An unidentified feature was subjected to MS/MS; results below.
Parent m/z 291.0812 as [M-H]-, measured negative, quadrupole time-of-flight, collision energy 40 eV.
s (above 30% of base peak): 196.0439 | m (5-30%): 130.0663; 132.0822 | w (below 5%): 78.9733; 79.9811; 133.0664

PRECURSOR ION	C14H15N2O3S-
FORMULA	C14H16N2O3S
SMILES	O=S(=O)(NCCc1cnoc1)c1ccc2c(c1)CCC2
NAME	N-[2-(1,2-oxazol-4-yl)ethyl]-2,3-dihydro-1H-indene-5-sulfonamide
